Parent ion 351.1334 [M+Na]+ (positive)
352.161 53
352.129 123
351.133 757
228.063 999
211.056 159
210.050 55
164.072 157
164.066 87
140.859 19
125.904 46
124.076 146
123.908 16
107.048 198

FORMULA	C18H20N2O4
PRECURSOR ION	C18H20N2NaO4+
SMILES	O=C(O)C1CC2CCC1N2C(=O)CN1C(=O)CCc2ccccc21
INSTRUMENT	Bruker timsTOF Pro 2
COLLISION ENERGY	40 eV
CCS	244.7
